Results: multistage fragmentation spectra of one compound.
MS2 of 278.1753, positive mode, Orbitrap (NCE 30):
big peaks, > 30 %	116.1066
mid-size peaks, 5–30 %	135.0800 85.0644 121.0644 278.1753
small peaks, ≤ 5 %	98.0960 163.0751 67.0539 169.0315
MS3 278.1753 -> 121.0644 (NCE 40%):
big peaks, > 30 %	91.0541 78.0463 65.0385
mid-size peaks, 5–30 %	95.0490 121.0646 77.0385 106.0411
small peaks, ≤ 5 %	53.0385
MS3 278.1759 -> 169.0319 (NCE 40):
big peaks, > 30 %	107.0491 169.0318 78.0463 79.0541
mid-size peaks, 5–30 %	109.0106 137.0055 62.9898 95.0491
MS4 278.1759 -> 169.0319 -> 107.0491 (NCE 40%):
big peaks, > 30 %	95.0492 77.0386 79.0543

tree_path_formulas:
C16H24NO3+ -(C8H15NO2)-> C8H9O+
Ionized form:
[M+H]+
Which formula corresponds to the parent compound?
C16H23NO3
SMILES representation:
C1CCC(CN(C)C(=O)CCc2cccc(OC)c2)O1
